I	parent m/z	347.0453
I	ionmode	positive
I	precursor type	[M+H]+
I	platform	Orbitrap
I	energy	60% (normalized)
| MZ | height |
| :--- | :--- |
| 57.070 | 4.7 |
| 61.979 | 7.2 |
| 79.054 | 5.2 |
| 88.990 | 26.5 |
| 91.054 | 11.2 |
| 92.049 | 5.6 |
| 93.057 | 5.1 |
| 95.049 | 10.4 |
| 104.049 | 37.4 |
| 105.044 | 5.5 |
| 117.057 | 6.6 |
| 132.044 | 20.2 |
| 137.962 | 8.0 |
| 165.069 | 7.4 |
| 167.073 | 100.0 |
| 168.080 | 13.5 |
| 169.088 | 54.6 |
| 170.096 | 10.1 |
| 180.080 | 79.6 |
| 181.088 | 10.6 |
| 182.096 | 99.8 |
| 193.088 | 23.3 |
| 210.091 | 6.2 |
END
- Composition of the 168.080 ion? C12H10N+
- From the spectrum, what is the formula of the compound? C16H12Cl2N4O
- Identified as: 2-(3,5-dichloro-1H-1,2,4-triazol-1-yl)-N,N-diphenylacetamide
- Tentative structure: O=C(Cn1nc(Cl)nc1Cl)N(c1ccccc1)c1ccccc1
